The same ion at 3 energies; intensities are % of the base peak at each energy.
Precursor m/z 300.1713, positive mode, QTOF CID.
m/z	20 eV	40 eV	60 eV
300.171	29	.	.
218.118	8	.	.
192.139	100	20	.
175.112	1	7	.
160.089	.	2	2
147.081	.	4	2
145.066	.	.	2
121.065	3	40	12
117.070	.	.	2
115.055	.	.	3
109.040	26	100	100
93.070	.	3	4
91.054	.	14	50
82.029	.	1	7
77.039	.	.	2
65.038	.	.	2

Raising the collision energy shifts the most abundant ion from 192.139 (C12H18NO+) to 109.040 (C5H5N2O+).
- Determine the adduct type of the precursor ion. [M+H]+
- Give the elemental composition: C17H21N3O2
- Which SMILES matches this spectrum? COc1ccccc1CC1CCCN1C(=O)c1cn[nH]c1C
